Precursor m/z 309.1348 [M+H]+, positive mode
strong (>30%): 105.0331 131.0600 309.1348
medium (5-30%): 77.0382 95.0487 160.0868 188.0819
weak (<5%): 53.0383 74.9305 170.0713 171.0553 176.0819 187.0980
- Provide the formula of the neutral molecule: C17H16N4O2
- double_bond_equivalents: 12
- Translate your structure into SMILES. NC(=O)Cn1c(CNC(=O)c2ccccc2)nc2ccccc21
- MS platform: Orbitrap ID-X
- Which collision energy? merged NCE 20/45/60
